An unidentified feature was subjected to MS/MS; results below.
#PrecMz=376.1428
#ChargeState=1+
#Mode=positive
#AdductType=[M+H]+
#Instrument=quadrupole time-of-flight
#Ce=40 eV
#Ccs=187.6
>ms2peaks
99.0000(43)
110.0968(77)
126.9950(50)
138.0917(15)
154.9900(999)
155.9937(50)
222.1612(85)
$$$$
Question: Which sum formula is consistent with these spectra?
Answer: C19H22ClN3O3
Question: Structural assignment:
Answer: CC(C)c1noc(C23CCCC2CN(C(=O)c2ccc(O)c(Cl)c2)C3)n1
